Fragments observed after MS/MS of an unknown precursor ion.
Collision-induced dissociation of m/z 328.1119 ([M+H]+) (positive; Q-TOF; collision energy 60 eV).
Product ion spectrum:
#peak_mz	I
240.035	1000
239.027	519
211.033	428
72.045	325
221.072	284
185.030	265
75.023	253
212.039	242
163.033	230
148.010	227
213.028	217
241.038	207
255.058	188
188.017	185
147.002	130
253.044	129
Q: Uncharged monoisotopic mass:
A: 327.1041
Q: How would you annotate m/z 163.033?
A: C8H7N2S+
Q: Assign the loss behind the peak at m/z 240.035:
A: C4H10NO
Q: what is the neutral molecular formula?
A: C17H17N3O2S
Q: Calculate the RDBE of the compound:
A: 11
Q: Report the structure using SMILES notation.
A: CCc1cc2c(Oc3cccc(C(=O)N(C)C)c3)ncnc2s1
